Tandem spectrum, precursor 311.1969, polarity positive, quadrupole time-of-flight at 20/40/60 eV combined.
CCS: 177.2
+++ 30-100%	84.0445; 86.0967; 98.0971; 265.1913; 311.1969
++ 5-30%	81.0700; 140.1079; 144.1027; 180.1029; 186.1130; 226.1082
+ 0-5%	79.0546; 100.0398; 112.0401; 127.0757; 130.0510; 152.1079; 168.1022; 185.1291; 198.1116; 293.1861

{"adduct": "[M+H]+", "formula": "C16H26N2O4", "precursor_ion": "C16H27N2O4+", "fragments": "265.1913 C15H25N2O2+; 226.1082 C11H16NO4+; 144.1027 C7H14NO2+; 140.1079 C8H14NO+; 98.0971 C6H12N+; 86.0967 C5H12N+; 84.0445 C4H6NO+; 81.0700 C6H9+", "smiles": "C1(NC(=O)C2CC(=O)N(CC(C)C)C2)(C(=O)O)CCCCC1"}
